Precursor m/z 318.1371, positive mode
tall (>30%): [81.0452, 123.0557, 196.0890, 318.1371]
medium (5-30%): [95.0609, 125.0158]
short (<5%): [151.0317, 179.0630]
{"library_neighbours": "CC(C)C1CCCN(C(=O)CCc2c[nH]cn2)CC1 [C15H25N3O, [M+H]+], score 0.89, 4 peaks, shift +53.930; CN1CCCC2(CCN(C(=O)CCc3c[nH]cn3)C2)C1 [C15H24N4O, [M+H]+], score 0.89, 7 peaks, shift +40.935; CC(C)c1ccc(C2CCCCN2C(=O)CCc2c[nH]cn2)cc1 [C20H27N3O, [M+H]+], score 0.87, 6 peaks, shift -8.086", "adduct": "[M+H]+", "candidate_formulas": "C10H19F4N5S (+0.3 ppm), C17H20ClN3O (+1.1 ppm), C10H22F2N3O4P (-5.6 ppm), C11H22ClF2N3O3 (-6.2 ppm), C12H22F3NO3S (+8.1 ppm); 43 CHNOPSFCl formulas within 10 ppm", "formula": "C17H20ClN3O", "smiles": "O=C(CCc1c[nH]cn1)N1CCCC1Cc1ccccc1Cl", "instrument": "Bruker timsTOF Pro 2", "collision_energy": "stepped 20/40/60 eV", "ccs": "172.8"}
